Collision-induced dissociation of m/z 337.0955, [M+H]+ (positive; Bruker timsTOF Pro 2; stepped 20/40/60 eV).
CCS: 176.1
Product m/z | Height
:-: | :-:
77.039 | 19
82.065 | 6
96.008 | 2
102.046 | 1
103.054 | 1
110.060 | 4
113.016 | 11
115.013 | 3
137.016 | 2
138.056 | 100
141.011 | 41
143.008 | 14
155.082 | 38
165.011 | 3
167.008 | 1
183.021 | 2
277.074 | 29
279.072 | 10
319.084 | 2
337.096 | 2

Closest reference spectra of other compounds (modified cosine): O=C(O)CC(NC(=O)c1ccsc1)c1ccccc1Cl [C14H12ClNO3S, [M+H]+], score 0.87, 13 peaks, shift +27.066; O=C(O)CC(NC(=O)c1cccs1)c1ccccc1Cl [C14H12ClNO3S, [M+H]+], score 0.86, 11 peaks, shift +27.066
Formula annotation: C16H17ClN2O4
Canonical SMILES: CC(C)c1ocnc1C(=O)NC(CC(=O)O)c1ccccc1Cl
Structure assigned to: 3-(2-chlorophenyl)-3-{[5-(propan-2-yl)-1,3-oxazol-4-yl]formamido}propanoic acid
